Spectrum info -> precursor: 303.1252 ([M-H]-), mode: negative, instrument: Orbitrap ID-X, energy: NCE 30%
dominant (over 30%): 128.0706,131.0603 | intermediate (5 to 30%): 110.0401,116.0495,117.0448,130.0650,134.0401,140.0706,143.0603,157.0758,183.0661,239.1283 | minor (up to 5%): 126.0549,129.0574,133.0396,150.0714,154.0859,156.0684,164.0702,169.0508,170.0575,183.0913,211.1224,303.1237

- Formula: C15H17FN4O2
- Main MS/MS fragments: 239.1283 C14H15N4-; 183.0661 C10H7N4-; 143.0603 C9H7N2-; 140.0706 C7H10NO2-
- In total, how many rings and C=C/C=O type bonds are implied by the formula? 9
- Annotated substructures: carboxylic acid, tertiary amine, benzene ring, piperidine, aryl fluoride
- Can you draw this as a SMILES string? O=C(O)C1CCN(Cc2cnnn2-c2ccccc2F)CC1
